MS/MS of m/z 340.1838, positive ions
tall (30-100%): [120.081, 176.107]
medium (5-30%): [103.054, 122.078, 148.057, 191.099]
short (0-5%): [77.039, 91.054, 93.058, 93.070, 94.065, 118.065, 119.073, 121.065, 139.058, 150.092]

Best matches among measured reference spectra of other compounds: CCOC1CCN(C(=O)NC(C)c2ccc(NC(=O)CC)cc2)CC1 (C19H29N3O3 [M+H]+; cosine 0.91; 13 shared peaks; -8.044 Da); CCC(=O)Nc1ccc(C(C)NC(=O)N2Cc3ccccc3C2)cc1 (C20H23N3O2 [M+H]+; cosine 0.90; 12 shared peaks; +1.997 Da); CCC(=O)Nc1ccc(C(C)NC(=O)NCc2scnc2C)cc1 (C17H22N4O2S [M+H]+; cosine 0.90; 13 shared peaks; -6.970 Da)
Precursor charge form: [M+H]+
Neutral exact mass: 339.1758
So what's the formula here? C17H23F2N3O2
Annotated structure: FC(F)CN(C(=O)NC(C)c1ccc(NC(=O)CC)cc1)C1CC1
Instrument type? Bruker timsTOF Pro 2
CE: 20/40/60 eV combined
Collision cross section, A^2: 183.1
